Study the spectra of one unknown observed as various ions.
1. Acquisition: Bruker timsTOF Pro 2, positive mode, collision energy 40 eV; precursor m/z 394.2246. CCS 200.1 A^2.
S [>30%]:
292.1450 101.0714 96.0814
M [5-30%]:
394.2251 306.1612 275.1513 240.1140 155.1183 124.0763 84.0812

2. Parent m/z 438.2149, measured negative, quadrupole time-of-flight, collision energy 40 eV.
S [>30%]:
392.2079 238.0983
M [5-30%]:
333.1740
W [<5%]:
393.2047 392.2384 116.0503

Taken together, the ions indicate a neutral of 393.2173 from 394.2246 as [M+H]+, 393.2167 from 438.2149 as [M+HCOO]-.
FORMULA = C22H27N5O2
FRAGMENTS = from the [M+H]+ precursor, 306.1612 C19H20N3O+; 292.1450 C18H18N3O+; 155.1183 C8H15N2O+; 101.0714 C4H9N2O+; 96.0814 C6H10N+
SMILES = CNC(=O)CN1CCC(Nc2ccc(C(=O)N3CCc4ccccc43)cn2)CC1
